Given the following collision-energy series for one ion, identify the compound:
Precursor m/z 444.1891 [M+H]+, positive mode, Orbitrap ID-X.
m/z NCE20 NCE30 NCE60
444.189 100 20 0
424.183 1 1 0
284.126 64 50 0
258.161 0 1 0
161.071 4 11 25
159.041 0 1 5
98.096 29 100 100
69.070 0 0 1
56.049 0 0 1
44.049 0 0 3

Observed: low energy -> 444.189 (C24H25F3N3O2+) base peak; high energy -> 98.096 (C6H12N+) base peak.
1. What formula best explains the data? C24H24F3N3O2
2. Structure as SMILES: Cc1nc2ccccc2c(=O)n1CC1CCN(C(=O)Cc2cccc(C(F)(F)F)c2)CC1
